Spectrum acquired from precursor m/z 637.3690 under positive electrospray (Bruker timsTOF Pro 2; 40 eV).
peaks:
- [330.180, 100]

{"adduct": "[2M+Na]+", "formula": "C16H25N3O3", "fragments": "330.180 C16H25N3NaO3+"}
